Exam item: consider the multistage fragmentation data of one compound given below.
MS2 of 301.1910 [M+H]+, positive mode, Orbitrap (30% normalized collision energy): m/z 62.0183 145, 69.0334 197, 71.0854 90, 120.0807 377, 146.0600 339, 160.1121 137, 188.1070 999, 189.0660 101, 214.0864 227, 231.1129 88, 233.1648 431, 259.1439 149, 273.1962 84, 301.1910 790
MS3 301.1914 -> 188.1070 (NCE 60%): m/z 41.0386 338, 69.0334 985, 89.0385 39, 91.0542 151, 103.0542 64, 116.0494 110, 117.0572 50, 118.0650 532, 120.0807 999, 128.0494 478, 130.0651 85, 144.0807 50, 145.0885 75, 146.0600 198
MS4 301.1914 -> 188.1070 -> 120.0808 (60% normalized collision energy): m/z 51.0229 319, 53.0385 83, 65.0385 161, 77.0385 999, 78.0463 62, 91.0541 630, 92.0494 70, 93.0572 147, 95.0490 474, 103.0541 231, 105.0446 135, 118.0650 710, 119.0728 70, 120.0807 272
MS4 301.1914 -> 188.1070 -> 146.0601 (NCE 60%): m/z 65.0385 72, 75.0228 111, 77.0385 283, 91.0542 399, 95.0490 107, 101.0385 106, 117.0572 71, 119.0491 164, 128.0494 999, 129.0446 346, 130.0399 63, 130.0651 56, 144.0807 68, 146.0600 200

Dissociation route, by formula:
C18H25N2O2+ -(C6H11NO)-> C12H14NO+ -(C4H4O)-> C8H10N+
C18H25N2O2+ -(C6H11NO)-> C12H14NO+ -(C3H6)-> C9H8NO+
Chemical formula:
C18H24N2O2
Best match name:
1-CYCLOPROPANECARBONYL-N-(3-METHYLBUTYL)-2,3-DIHYDRO-1H-INDOLE-4-CARBOXAMIDE
Give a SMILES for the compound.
CC(C)CCNC(=O)c1cccc2c1CCN2C(=O)C1CC1
